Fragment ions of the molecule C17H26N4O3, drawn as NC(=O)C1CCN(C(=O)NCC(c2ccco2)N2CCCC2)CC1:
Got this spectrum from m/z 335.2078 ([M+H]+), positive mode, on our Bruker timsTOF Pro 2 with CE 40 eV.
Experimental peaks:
112.077 100 C6H10NO+
127.088 35 C6H11N2O+
110.061 22 C6H8NO+
155.082 21 C7H11N2O2+
84.081 19 C5H10N+
136.040 11 C7H6NO2+
138.056 5 C7H8NO2+
108.045 5 C6H6NO+
129.103 4 C6H13N2O+
72.081 4 C4H10N+
67.055 4 C5H7+
69.070 2 C5H9+
Ion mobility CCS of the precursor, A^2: 176.9
